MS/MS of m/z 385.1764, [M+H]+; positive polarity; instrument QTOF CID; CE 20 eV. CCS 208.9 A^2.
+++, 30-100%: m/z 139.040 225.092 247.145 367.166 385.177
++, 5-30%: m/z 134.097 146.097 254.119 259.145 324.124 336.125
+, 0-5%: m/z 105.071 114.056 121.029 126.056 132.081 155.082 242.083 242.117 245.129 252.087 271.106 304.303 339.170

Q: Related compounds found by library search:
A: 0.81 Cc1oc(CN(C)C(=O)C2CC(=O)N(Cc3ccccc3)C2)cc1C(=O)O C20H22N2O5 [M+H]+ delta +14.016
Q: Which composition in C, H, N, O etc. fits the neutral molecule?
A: C21H24N2O5
Q: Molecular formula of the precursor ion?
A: C21H25N2O5+
Q: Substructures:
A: carboxylic acid; amide; lactam; benzene ring; furan
Q: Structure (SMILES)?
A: C(Cc1ccccc1)N1CC(C(=O)N(C)Cc2cc(C(=O)O)c(C)o2)CC1=O
